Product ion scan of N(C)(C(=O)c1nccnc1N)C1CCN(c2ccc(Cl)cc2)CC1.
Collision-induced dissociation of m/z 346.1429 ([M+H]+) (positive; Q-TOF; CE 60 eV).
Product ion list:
(105.0579,127) = C7H7N+|(111.0002,436) = C6H4Cl+|(117.0584,136) = C8H7N+|(130.0657,197) = C9H8N+|(131.0728,125) = C9H9N+|(138.0110,1000) = C7H5ClN+|(140.0267,781) = C7H7ClN+|(152.0267,125) = C8H7ClN+|(166.0422,296) = C9H9ClN+|(178.0426,181) = C10H9ClN+|(179.0507,123)|(194.0738,177) = C11H13ClN+
